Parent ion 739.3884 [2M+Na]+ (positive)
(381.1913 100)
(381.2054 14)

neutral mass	358.2005
formula	C19H26N4O3
instrument	Bruker timsTOF Pro 2
collision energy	60 eV
ccs	281.2
